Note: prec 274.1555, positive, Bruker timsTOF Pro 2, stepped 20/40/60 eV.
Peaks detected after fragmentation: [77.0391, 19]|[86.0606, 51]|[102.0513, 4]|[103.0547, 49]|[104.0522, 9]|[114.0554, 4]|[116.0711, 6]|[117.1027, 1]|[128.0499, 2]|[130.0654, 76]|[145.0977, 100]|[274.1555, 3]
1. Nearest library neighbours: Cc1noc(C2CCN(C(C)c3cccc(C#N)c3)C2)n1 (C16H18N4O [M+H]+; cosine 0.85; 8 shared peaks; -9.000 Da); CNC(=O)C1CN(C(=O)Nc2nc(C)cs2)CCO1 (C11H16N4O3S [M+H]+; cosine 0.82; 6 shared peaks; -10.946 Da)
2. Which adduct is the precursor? [M+H]+
3. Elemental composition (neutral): C15H19N3O2
4. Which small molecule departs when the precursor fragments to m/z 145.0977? C9H7N
5. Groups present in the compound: amide; tertiary amine; nitrile; benzene ring; morpholine
6. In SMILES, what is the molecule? N#Cc1cccc(C(C)N2CCOC(C(=O)NC)C2)c1
